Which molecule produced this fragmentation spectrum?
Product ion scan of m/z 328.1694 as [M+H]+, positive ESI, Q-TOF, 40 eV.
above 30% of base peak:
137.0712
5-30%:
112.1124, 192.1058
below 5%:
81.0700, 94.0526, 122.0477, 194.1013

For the [M+H]+ case the neutral comes to 328.1694 - 1.0073 = 327.1621 Da.
formula_candidates=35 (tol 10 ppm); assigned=C15H25N3O3S; error=+1.4 ppm; rdbe=5
The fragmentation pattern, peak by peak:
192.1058 C8H18NO2S+, loss of C7H8N2O
137.0712 C7H9N2O+, loss of C8H17NO2S
112.1124 C7H14N+, loss of C8H12N2O3S
Candidate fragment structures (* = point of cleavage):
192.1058 *N(C)C1CCCCC1S(C)(=O)=O
137.0712 *C(=O)c1cc(C(C)C)[nH]n1
112.1124 *C1CCCCC1N(*)C
We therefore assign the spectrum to CC(C)c1cc(C(=O)N(C)C2CCCCC2S(C)(=O)=O)n[nH]1, a compound of formula C15H25N3O3S.
